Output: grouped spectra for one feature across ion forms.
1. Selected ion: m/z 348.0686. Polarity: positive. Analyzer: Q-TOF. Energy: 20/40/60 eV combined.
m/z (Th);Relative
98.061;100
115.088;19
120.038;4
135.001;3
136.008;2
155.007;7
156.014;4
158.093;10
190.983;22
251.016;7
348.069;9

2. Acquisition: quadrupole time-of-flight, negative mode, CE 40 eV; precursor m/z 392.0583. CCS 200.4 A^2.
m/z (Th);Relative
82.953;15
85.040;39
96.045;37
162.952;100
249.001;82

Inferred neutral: 347.0613 from 348.0686 as [M+H]+; 347.0601 from 392.0583 as [M+HCOO]-
- What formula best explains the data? C14H16Cl2FN3O2
- Top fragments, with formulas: from the [M+HCOO]- precursor, 249.001 C9H8Cl2FN2O-; 162.952 C6H2Cl2F-; 96.045 C5H6NO-; 85.040 C3H5N2O-
- Structural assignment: CC(NC(=O)NC1CC(=O)N(C)C1)c1cc(F)c(Cl)cc1Cl
